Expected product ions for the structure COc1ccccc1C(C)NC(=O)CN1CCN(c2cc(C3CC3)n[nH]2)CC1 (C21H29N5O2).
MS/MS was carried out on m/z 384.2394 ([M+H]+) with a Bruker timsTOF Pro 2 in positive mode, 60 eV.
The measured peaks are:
77.0390[24.2%]
79.0545[25.0%]
82.0653[4.8%]
91.0545[5.0%]
103.0545[32.6%]
105.0701[100.0%]
120.0575[15.8%]
124.0874[6.3%]
134.0719[11.7%]
135.0810[69.0%]
150.1033[15.9%]
162.1031[16.8%]
175.0984[31.6%]
189.1141[4.7%]
190.1222[62.5%]
205.1455[6.8%]
